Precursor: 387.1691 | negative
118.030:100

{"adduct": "[M+HCOO]-", "formula": "C18H22N4O3", "fragments": "118.030 C7H4NO-", "smiles": "N(Cc1noc2ccccc12)C(=O)N1CCC(NC(=O)C2CC2)CC1", "name": "N-[(1,2-benzoxazol-3-yl)methyl]-4-cyclopropaneamidopiperidine-1-carboxamide", "instrument": "Bruker timsTOF Pro 2", "collision_energy": "40 eV", "ccs": "194.2"}
